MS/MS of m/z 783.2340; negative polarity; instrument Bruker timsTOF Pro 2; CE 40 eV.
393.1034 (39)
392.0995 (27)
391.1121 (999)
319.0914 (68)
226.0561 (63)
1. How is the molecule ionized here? [2M-H]-
2. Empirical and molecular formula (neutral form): C19H21FN2O4S
3. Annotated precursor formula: C38H41F2N4O8S2-
4. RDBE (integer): 10
5. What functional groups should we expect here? amide; sulfonamide; benzene ring; aryl fluoride
6. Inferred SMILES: CC(Oc1cccc(F)c1)C(=O)Nc1ccc(S(=O)(=O)NCC2CC2)cc1
